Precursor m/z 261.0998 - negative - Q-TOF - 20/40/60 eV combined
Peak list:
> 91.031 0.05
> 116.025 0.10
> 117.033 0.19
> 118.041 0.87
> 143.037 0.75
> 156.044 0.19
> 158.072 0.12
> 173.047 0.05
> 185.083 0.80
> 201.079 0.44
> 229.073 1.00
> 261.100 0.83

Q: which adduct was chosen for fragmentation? [M-H]-. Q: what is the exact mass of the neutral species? 262.1066. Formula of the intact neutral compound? C12H14N4O3. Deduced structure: CCC(NC(=O)c1ccnc2[nH]cnc12)C(=O)OC.
